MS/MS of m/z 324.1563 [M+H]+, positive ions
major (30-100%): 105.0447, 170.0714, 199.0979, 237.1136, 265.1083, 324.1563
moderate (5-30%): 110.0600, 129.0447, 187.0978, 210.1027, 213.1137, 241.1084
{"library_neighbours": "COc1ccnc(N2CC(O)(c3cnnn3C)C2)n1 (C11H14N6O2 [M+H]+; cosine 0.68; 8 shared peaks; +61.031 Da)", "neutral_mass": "323.1495", "formula": "C16H17N7O", "smiles": "Cc1cc(N2CC(O)(c3cnnn3C)C2)nc(-c2ccccn2)n1", "instrument": "Orbitrap ID-X", "collision_energy": "NCE 20/30/60 merged"}
